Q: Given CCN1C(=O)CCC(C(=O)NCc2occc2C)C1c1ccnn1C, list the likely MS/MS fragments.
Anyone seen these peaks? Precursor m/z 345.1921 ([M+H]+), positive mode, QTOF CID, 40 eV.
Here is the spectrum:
strong (>30%): 95.049 147.056
medium (5-30%): 83.061 121.077 126.092 135.092 161.071 163.087 189.067 208.145
weak (<5%): 84.081 133.077 138.103 152.071 206.129 234.124
